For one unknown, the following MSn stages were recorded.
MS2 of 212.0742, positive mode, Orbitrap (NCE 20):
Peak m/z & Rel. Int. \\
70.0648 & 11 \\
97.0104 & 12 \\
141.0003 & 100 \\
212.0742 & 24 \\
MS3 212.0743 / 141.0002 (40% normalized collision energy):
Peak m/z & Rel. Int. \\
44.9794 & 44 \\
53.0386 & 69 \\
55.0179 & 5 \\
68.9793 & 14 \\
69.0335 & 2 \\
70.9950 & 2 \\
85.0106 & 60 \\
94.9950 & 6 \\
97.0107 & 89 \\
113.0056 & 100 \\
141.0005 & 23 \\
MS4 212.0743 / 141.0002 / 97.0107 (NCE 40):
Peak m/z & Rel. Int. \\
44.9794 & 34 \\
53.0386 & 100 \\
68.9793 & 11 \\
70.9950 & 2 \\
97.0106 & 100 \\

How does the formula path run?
C10H14NO2S+, minus C4H9N gives C6H5O2S+, minus CO2 gives C5H5S+
1. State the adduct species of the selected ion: [M+H]+
2. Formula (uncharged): C10H13NO2S
3. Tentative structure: O=C(O)c1ccc(CN2CCCC2)s1
